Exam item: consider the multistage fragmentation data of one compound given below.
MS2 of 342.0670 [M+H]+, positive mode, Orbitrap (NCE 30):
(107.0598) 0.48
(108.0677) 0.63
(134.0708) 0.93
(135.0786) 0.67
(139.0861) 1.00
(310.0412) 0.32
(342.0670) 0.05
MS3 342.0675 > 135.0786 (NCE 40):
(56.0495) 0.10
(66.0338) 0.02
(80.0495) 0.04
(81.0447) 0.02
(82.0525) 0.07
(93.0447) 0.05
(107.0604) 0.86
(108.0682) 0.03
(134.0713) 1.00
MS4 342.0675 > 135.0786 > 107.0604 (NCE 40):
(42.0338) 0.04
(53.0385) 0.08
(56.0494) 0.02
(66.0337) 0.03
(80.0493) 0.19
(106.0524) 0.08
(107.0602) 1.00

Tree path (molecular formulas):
C14H17ClN3O3S+ -(C7H8ClO3S)-> C7H9N3+ -(CH2N)-> C6H7N2+
{"formula": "C14H16ClN3O3S", "smiles": "COC1(c2nccn2C)CN(S(=O)(=O)c2cccc(Cl)c2)C1"}
